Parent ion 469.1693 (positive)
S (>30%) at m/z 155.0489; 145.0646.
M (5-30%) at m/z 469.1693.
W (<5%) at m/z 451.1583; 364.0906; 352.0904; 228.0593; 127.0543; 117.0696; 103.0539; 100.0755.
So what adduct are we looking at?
[M+H]+
Which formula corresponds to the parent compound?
C27H24N4O2S
Assign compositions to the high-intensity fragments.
364.0906 C23H14N3S+, 155.0489 C11H7O+
Suggested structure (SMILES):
c1ccc2cc(C(=O)Nc3ccccc3-c3cn4c(CN5CCC(O)C5)csc4n3)ccc2c1
Which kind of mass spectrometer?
Orbitrap ID-X
CE:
stepped or merged NCE 20/45/60
